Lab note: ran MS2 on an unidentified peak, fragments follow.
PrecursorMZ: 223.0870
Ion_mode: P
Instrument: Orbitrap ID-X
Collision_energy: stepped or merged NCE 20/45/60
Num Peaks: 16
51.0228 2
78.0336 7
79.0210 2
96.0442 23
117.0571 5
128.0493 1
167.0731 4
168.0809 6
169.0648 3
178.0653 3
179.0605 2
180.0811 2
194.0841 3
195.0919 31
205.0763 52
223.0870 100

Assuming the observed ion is [M+H]+, M is 223.0870 - 1.0073 = 222.0797 Da.
Got 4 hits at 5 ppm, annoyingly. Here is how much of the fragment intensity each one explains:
C14H10N2O +1.8 ppm, 99%
C11H11FN2O2 -3.3 ppm, 27%
C6H14N4O3S +4.8 ppm, 19%
The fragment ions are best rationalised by C14H10N2O (delta +1.8 ppm, RDBE 11).
Taking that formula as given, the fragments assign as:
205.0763 C14H9N2+, loss of water (H2O)
195.0919 C13H11N2+, loss of carbon monoxide (CO)
178.0653 C13H8N+, loss of formamide (or NH3 + CO) (CH3NO)
117.0571 C8H7N+, loss of C6H4NO
78.0336 C5H4N+, loss of C9H7NO
Structural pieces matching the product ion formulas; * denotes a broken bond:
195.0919 *Nc1ccccc1C(*)=Cc1ccccn1
178.0653 *C(=Cc1ccccn1)c1ccccc1*
78.0336 *c1ccccn1
What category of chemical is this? Indolines
ID: O=C1Nc2ccccc2C1=Cc1ccccn1  FORMULA: C14H10N2O
